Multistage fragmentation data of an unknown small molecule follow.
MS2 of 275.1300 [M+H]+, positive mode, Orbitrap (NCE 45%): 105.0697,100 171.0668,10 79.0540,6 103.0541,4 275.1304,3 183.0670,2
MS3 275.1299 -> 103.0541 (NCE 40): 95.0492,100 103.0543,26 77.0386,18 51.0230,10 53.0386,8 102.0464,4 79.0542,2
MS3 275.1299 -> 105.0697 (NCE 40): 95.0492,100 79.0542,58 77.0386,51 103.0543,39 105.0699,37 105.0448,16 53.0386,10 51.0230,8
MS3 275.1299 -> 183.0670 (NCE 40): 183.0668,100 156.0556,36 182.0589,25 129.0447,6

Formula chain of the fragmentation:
C17H15N4+ -(C9H8N4)-> C8H7+
C17H15N4+ -(C9H6N4)-> C8H9+
C17H15N4+ -(C7H8)-> C10H7N4+
Formula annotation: C17H14N4. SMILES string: N#Cc1ccc2ncnc(NCCc3ccccc3)c2c1. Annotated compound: Senexin A.
